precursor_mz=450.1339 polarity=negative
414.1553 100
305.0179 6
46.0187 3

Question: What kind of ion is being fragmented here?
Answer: [M+Cl]-
Question: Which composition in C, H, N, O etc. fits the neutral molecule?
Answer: C23H21N5O3
Question: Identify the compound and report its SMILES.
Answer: CCOc1ccc(NC(=O)Cc2nnc3ccc(C(=O)Nc4ccccc4)cn23)cc1
Question: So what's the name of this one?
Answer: 3-{[(4-ETHOXYPHENYL)CARBAMOYL]METHYL}-N-PHENYL-[1,2,4]TRIAZOLO[4,3-A]PYRIDINE-6-CARBOXAMIDE
Question: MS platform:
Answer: Orbitrap ID-X
Question: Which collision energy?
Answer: NCE 15%
